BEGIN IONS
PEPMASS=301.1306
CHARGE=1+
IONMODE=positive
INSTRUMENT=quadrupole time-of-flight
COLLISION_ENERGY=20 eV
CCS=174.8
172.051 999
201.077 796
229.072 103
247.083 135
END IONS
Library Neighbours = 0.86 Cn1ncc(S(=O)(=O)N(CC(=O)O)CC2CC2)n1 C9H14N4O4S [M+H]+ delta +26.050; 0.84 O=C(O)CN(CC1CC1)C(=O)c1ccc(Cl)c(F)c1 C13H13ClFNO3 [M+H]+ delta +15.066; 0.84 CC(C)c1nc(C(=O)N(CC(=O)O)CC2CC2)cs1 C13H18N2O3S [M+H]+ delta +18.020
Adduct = [M+H]+
Neutral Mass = 300.1222
Candidate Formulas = C13H21N2O4P (-1.9 ppm), C15H16N4O3 (+3.6 ppm), C10H17ClN8O (+6.5 ppm), C13H26Cl2O3 (-8.6 ppm); 37 CHNOPSFCl formulas within 10 ppm
Formula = C15H16N4O3
Rdbe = 10
Groups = ester; amide; benzene ring
Smiles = O=C(CNC(=O)c1cnn(-c2ccccc2)n1)OCC1CC1
Name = cyclopropylmethyl 2-[(2-phenyl-2H-1,2,3-triazol-4-yl)formamido]acetate
